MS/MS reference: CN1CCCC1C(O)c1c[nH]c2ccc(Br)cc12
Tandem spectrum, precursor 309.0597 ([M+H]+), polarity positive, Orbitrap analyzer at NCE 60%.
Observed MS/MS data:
44.0495:0.346
84.0807:0.977
96.0807:0.953
130.0652:0.479
155.0730:0.222
183.0918:0.357
184.0996:0.214
207.9758:1.000
211.1232:0.488
212.1310:0.317
276.0261:0.290
291.0496:0.246
